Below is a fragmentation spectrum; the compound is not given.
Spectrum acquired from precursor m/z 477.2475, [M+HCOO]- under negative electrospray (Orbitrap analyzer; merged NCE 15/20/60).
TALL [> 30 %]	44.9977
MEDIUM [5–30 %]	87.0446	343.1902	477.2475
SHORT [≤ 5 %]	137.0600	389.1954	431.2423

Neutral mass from [M+HCOO]-: 477.2475 - 44.9982 = 432.2493 Da.
46 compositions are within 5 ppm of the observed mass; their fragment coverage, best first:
C19H37N4O5P -2.0 ppm, 100%
C19H37FN6S2 -2.8 ppm, 100%
C25H36O6 -4.4 ppm, 100%
Coverage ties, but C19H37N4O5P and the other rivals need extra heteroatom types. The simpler C25H36O6 is right (-4.4 ppm; RDBE 8).
Formulas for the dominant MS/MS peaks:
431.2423 C25H35O6-, loss of formic acid from the adduct (CH2O2)
389.1954 C22H29O6-, loss of C4H8O2
343.1902 C21H27O4-, loss of C5H10O4
87.0446 C4H7O2-, loss of C22H30O6
44.9977 CHO2-, loss of C25H36O6
Chemotaxonomic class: Hydroxysteroids
Answer: hydrocortisone butyrate; C25H36O6; CCCC(=O)OC1(C(=O)CO)CCC2C3CCC4=CC(=O)CCC4(C)C3C(O)CC21C
